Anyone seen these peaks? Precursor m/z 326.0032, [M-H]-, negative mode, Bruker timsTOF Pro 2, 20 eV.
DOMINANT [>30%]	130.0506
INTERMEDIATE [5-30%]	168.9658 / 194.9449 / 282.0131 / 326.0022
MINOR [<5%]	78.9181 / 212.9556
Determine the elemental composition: C13H14BrNO4. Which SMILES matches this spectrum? O=C(O)C1COCCN1C(=O)Cc1ccccc1Br.
